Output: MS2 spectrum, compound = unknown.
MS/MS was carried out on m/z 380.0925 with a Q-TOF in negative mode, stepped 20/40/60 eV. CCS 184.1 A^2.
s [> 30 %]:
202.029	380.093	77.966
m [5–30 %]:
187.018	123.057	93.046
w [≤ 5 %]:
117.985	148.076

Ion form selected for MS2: [M-H]-. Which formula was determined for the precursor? C16H18N3O6S-. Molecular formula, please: C16H19N3O6S. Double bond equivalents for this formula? 9. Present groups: carboxylic acid; methoxy; sulfonamide; benzene ring; pyrazole. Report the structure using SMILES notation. COc1cccc(C(CC(=O)O)NS(=O)(=O)c2cnn3c2OCCC3)c1.
